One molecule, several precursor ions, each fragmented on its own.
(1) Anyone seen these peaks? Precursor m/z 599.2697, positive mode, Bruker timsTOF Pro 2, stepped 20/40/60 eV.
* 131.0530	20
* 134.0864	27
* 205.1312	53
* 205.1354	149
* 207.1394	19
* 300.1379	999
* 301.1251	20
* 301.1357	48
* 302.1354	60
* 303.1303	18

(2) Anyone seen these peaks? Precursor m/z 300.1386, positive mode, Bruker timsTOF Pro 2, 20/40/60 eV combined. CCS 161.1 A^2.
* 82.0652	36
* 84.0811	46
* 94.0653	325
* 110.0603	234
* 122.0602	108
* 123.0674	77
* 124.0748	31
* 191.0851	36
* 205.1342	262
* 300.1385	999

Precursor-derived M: 299.1312 from 599.2697 as [2M+H]+; 299.1313 from 300.1386 as [M+H]+.
Elemental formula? C13H21N3O3S. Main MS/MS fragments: from the [M+H]+ precursor, 205.1342 C12H17N2O+; 123.0674 C7H9NO+; 122.0602 C7H8NO+; 110.0603 C6H8NO+; 94.0653 C6H8N+. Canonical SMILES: Cn1ccc(CN2CCCC(NS(C)(=O)=O)C2)cc1=O. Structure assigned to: N-{1-[(1-methyl-2-oxo-1,2-dihydropyridin-4-yl)methyl]piperidin-3-yl}methanesulfonamide.
